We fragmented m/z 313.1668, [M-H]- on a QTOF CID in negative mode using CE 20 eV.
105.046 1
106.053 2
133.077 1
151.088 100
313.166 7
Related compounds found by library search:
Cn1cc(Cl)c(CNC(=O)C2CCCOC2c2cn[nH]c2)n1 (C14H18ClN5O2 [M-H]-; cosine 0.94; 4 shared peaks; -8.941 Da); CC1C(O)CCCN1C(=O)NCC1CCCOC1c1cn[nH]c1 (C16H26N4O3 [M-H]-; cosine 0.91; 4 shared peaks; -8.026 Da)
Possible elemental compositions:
C17H22N4O2 (-0.6 ppm), C10H22N10S (-2.8 ppm), C16H27ClN2O2 (-6.5 ppm), C9H23FN6O5 (+8.5 ppm); 28 CHNOPSFCl formulas within 10 ppm
Q: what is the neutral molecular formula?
C17H22N4O2
Which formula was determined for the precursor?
C17H21N4O2-
The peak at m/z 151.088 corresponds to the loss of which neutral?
C9H10N2O
Predicted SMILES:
CCc1cnccc1CNC(=O)C1CCCOC1c1cn[nH]c1
